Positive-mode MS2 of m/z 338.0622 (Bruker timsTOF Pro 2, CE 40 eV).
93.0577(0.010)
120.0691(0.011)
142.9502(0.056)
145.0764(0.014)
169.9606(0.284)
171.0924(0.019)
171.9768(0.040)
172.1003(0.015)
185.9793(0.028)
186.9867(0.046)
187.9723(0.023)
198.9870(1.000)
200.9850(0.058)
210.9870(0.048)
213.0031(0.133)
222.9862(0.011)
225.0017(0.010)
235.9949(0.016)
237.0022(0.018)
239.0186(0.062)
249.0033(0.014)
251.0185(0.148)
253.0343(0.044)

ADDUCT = [M+H]+
NEUTRAL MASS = 337.0538
FORMULA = C13H16BrN5O
FRAGMENTS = 253.0343 C11H14BrN2+; 251.0185 C11H12BrN2+; 239.0186 C10H12BrN2+; 213.0031 C8H10BrN2+; 210.9870 C8H8BrN2+; 198.9870 C7H8BrN2+; 186.9867 C6H8BrN2+; 169.9606 C6H5BrN+
SMILES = Cc1nc(N2CCC(O)(Cn3ccnn3)C2)ccc1Br
